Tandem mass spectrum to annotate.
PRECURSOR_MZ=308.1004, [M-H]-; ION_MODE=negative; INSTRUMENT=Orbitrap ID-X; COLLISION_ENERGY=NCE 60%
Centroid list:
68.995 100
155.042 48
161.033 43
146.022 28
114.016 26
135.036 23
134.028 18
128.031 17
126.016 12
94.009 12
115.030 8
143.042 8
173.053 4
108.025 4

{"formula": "C15H14F3N3O", "smiles": "O=C(CNc1ccc(C(F)(F)F)cn1)NCc1ccccc1"}
